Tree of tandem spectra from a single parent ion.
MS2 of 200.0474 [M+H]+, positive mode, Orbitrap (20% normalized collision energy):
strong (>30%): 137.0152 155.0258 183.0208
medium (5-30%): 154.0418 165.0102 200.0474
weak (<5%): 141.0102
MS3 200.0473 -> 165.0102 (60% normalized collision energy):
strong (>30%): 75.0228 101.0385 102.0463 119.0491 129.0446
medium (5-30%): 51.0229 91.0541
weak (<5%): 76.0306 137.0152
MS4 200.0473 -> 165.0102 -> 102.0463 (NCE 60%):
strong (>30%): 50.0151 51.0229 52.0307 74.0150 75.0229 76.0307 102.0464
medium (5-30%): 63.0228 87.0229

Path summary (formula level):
C9H11ClNO2+ -(H5NO)-> C9H6ClO+ -(CClO)-> C8H6+
Question: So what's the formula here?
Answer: C9H10ClNO2
Question: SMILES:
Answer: CC(N)(C(=O)O)c1ccccc1Cl
